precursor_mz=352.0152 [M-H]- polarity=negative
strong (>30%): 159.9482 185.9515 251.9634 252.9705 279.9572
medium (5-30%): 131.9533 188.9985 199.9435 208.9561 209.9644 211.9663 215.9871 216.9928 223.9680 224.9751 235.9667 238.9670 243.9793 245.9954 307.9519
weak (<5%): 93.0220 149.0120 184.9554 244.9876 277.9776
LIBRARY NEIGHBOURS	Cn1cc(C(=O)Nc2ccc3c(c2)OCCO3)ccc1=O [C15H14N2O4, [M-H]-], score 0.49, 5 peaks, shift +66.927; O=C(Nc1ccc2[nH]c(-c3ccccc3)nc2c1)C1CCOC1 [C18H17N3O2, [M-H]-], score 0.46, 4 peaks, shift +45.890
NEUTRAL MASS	353.0222
FORMULA	C16H13Cl2NO4
FRAGMENTS	279.9572 C12H4Cl2NO3-, 199.9435 C8H2Cl2O2-, 185.9515 C7H2Cl2NO-, 159.9482 C6H2Cl2O-, 131.9533 C5H2Cl2-
NAME	3,5-dichloro-N-(2,3-dihydro-1,4-benzodioxin-6-yl)-4-methoxybenzamide
SMILES	COc1c(Cl)cc(C(=O)Nc2ccc3c(c2)OCCO3)cc1Cl
INSTRUMENT	Bruker timsTOF Pro 2
COLLISION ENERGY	60 eV
CCS	183.2
